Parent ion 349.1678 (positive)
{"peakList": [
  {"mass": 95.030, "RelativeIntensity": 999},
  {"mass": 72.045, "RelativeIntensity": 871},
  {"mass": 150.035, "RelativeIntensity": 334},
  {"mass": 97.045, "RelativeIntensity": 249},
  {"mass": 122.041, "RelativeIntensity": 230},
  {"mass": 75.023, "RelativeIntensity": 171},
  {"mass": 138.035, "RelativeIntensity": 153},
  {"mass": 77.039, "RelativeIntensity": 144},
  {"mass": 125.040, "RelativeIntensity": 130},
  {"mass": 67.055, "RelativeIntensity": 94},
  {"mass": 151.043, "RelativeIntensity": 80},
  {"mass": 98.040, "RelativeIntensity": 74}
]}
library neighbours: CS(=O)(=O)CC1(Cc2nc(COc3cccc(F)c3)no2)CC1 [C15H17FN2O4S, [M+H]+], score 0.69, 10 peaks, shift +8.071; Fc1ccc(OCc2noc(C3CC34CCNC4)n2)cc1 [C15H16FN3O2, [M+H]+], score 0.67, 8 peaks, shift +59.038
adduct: [M+H]+
candidate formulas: C17H21FN4O3 (+2.2 ppm), C15H18F2N8 (-5.0 ppm), C14H25FN4O3S (-7.5 ppm); 59 CHNOPSFCl formulas within 10 ppm
formula: C17H21FN4O3
fragments: 125.040 C7H6FO+; 97.045 C6H6F+; 95.030 C6H4F+; 77.039 C6H5+; 75.023 C6H3+; 72.045 C3H6NO+; 67.055 C5H7+
groups: urea; benzene ring; piperidine; aryl fluoride
smiles: CN(C)C(=O)N1CCC(c2nc(COc3cccc(F)c3)no2)CC1
instrument: Bruker timsTOF Pro 2
collision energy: 60 eV
ccs: 176.6
